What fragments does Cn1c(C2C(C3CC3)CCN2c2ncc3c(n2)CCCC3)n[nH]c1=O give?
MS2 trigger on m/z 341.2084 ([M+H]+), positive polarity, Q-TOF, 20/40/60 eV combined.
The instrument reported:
77.039 [2] C6H5+
91.055 [3] C7H7+
133.077 [5] C8H9N2+
150.103 [11] C8H12N3+
162.103 [47] C9H12N3+
174.103 [5] C10H12N3+
185.107 [2] C12H13N2+
186.104 [2] C11H12N3+
188.119 [2] C11H14N3+
200.119 [11] C12H14N3+
201.126 [8]
214.134 [4] C13H16N3+
226.135 [2] C14H16N3+
242.166 [100] C15H20N3+
341.209 [77] C18H25N6O+
CCS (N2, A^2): 184.3
